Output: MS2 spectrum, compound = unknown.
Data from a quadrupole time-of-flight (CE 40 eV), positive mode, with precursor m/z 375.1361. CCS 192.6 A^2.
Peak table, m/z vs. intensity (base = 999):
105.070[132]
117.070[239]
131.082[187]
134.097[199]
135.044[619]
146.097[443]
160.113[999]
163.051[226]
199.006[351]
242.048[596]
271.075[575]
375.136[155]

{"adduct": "[M+H]+", "formula": "C19H22N2O4S", "groups": "ester; methoxy; tertiary amine; sulfonamide; benzene ring", "smiles": "COC(=O)c1ccc(S(=O)(=O)NCCN2CCc3ccccc3C2)cc1"}
